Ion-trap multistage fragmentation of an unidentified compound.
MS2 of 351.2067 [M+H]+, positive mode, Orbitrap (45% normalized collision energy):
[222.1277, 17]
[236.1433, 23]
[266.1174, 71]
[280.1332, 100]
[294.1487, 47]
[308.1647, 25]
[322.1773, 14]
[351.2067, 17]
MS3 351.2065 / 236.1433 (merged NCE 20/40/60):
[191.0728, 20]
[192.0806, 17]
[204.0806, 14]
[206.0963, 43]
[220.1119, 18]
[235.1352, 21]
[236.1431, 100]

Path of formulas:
C22H27N2O2+, minus C5H9NO2 gives C17H18N+
Chemical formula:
C22H26N2O2
Class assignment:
Alkaloids and derivatives / Eburnan-type alkaloids
Natural-product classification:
Alkaloids > Tryptophan alkaloids > Aspidosperma type
Structure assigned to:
vinpocetine
What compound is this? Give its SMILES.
c1ccc2c3c4n(c2c1)C(C(=O)OCC)=CC1(CC)CCCN(CC3)C41
